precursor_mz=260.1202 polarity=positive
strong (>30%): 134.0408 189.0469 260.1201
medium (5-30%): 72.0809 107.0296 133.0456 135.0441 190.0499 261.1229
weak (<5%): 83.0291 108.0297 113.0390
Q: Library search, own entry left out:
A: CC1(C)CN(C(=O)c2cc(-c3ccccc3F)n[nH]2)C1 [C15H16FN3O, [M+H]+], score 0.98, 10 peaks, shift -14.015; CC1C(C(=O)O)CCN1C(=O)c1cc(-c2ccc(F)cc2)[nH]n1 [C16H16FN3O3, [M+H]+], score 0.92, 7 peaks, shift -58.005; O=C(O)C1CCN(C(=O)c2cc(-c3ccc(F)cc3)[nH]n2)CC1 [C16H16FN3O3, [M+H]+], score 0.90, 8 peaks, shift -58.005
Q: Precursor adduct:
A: [M+H]+
Q: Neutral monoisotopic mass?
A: 259.1121
Q: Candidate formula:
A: C14H14FN3O
Q: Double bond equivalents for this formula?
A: 9
Q: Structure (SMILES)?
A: O=C(c1cc(-c2ccccc2F)n[nH]1)N1CCCC1
Q: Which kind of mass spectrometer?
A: Bruker timsTOF Pro 2
Q: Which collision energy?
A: stepped 20/40/60 eV
Q: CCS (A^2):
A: 155.7
